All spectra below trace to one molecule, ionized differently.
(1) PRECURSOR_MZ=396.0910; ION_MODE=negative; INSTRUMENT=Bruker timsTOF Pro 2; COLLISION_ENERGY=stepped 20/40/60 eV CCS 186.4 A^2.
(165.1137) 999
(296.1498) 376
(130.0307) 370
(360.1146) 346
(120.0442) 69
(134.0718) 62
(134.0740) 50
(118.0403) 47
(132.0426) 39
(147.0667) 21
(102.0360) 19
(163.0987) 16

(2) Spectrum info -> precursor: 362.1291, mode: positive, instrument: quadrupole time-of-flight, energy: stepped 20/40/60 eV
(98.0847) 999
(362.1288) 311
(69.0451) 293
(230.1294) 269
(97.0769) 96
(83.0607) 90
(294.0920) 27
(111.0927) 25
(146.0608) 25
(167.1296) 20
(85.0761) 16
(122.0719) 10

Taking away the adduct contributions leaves 361.1216 from 396.0910 as [M+Cl]-, 361.1218 from 362.1291 as [M+H]+.
FORMULA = C16H19N5O3S
FRAGMENTS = from the [M+H]+ precursor, 98.0847 C5H10N2+; 97.0769 C5H9N2+; 83.0607 C4H7N2+; 69.0451 C3H5N2+
SMILES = CN1CCN(S(=O)(=O)Cc2noc3ccccc23)CC1c1ncc[nH]1
